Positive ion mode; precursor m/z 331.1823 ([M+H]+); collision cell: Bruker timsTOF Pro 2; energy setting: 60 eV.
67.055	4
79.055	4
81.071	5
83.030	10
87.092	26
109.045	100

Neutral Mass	330.1744
Candidate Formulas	C19H23FN2O2 (+2.0 ppm), C18H28ClFO2 (-3.5 ppm), C12H20F2N8O (+6.7 ppm); 37 CHNOPSFCl formulas within 10 ppm
Formula	C19H23FN2O2
Diagnostic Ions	109.045 = fluorobenzyl
Smiles	O=C(Cc1ccccc1F)N1CCN(C(=O)CC2C=CCC2)CC1
